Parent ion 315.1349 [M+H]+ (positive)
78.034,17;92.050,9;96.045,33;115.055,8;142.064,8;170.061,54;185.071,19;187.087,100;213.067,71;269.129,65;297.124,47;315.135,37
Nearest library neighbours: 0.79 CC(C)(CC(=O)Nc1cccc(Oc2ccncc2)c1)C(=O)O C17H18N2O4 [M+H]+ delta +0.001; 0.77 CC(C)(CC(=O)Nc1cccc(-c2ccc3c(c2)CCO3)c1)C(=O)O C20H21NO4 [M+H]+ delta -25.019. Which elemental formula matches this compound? C17H18N2O4. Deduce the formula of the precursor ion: C17H19N2O4+. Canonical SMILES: CC(C)(CC(=O)Nc1cccc(Oc2ccccn2)c1)C(=O)O. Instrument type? Bruker timsTOF Pro 2. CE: 20/40/60 eV combined. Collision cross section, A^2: 172.2.
